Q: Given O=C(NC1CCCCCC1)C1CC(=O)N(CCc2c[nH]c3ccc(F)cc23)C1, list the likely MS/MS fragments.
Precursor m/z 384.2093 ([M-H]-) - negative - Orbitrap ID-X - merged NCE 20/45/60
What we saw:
m/z Relative
384.207 86
223.144 40
194.117 100
177.082 6
166.122 27
160.056 18
98.024 8
41.998 23
